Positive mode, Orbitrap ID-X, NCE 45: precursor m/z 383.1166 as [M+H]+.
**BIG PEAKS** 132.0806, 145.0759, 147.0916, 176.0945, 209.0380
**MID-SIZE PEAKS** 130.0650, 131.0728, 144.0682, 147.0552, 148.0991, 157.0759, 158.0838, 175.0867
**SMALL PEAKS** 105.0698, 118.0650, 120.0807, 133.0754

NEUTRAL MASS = 382.1100
CANDIDATE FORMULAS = C11H22N6O5S2 (0.0 ppm), C20H11FN8 (+0.7 ppm), C13H19N8O2PS (+1.0 ppm), C19H18N4O3S (-1.7 ppm), C13H24Cl2N6OS (-4.2 ppm); 75 CHNOPSFCl formulas within 5 ppm
FORMULA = C19H18N4O3S
PRECURSOR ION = C19H19N4O3S+
SMILES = O=C1CCCc2cc(NS(=O)(=O)c3cnn(-c4ccccc4)c3)ccc2N1
